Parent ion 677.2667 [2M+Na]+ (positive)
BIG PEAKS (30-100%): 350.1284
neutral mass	327.1383
formula	C18H18FN3O2
instrument	Bruker timsTOF Pro 2
collision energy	40 eV
ccs	254.7
